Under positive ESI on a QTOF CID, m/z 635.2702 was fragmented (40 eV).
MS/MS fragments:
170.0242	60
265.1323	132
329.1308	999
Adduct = [2M+Na]+
Neutral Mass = 306.1402
Formula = C16H22N2O2S
Groups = urea, benzene ring
Smiles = CS(=O)CC(C)NC(=O)N1CCC=C(c2ccccc2)C1
